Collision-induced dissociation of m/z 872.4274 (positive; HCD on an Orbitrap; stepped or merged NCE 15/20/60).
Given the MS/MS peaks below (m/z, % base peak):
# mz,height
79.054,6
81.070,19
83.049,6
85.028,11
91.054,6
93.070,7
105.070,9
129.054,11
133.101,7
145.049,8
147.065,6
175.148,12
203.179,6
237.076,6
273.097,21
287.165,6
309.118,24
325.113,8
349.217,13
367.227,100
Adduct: [M+NH4]+
Neutral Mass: 854.3936
Formula: C42H62O18
Precursor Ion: C42H66NO18+
Fragments: 367.227 C24H31O3+; 309.118 C12H21O9+; 273.097 C12H17O7+
Class: Lipids and lipid-like molecules > Steroids and steroid derivatives > Steroid lactones
Smiles: CC1OC(OC2C(OC3C(O)C(CO)OC(OC4C=C5CCC6C(CCC7(C)C(c8ccc(=O)oc8)CCC67O)C5(C)CC4)C3O)OC(CO)C(O)C2O)C(O)C(O)C1O
